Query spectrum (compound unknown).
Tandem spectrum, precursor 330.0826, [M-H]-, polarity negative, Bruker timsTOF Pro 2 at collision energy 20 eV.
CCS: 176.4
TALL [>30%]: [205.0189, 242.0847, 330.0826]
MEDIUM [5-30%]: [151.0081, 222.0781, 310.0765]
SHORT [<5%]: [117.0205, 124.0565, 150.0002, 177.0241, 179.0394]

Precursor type [M-H]-; M(neutral) = 330.0826 + 1.0073 = 331.0899 Da.
64 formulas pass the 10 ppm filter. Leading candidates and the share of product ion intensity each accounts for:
C14H16ClF2N3O2 -0.1 ppm, 100%
C13H16F2N3O3P +0.4 ppm, 100%
C15H14FN5OS -1.3 ppm, 100%
C14H18FNO5S +2.7 ppm, 100%
C15H11F2N5O2 +5.4 ppm, 100%
Candidates C15H14FN5OS and C15H11F2N5O2 explain the spectrum equally; C15H14FN5OS is correct (-1.3 ppm, RDBE 11).
Interpreting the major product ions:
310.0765 C15H12N5OS-, loss of hydrogen fluoride (FH)
205.0189 C8H5N4OS-, loss of C7H8FN
151.0081 C5H3N4S-, loss of C10H10FNO
The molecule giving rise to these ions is Cc1ccc(NC(=O)C(C)Sc2ncnc3[nH]cnc23)c(F)c1 (C15H14FN5OS).
